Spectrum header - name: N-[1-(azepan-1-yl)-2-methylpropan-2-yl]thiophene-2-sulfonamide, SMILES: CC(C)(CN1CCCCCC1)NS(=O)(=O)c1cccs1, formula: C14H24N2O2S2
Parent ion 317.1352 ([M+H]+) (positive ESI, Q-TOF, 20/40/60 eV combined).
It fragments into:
{154.160, 100}; {317.136, 97}; {146.957, 13}; {98.097, 10}; {100.112, 8}; {124.112, 7}; {110.097, 5}; {98.990, 5}
CCS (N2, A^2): 167.1
